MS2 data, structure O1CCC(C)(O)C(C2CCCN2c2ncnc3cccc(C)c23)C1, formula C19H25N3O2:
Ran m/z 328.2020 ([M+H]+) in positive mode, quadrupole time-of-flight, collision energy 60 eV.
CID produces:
77.0387/0.20;79.0545/0.24;81.0702/0.13;
91.0539/0.11;93.0698/0.06;116.0495/0.17;
128.0496/0.12;133.0765/0.05;143.0607/0.59;
145.0763/0.27;155.0604/0.16;157.0643/0.41;
158.0711/0.40;160.0872/0.36;161.0710/0.07;
169.0734/0.07;170.0715/0.34;172.0874/1.00;
184.0875/0.18;198.1029/0.07
Ion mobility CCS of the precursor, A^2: 177.7
